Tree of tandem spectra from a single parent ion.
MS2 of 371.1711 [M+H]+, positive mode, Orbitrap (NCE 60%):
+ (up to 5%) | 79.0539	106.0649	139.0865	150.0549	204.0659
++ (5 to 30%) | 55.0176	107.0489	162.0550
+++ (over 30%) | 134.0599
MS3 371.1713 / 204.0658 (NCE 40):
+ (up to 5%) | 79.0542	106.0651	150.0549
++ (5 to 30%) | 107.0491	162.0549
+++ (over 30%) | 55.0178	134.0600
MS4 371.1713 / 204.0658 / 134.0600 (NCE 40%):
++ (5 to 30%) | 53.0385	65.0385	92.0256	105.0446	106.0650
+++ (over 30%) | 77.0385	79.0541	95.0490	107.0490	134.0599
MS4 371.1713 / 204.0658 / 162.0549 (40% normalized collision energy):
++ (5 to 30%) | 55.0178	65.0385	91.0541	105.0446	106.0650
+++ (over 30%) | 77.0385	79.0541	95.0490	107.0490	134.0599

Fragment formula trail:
C19H23N4O4+, minus C8H13N3O gives C11H10NO3+, minus C3H2O2 gives C8H8NO+
C19H23N4O4+, minus C8H13N3O gives C11H10NO3+, minus C2H2O gives C9H8NO2+
Formula: C19H22N4O4. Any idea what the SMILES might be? Cc1noc(C2CCCN(C(=O)CCN3C(=O)COc4ccccc43)C2)n1.
